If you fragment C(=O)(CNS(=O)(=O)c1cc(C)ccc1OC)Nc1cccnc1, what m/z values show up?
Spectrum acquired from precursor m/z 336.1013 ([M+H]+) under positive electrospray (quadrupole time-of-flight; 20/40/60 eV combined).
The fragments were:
+ up to 5% | 94.049 214.029 279.081
++ 5 to 30% | 77.039 [C6H5+] 93.070 [C7H9+] 95.061 [C5H7N2+] 105.043 [C6H5N2+] 107.061 [C6H7N2+] 109.065 [C7H9O+] 121.040 [C6H5N2O+] 137.060 214.054 [C9H12NO3S+]
+++ over 30% | 91.055 [C7H7+] 185.027 [C8H9O3S+] 336.102 [C15H18N3O4S+]
CCS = 184.3
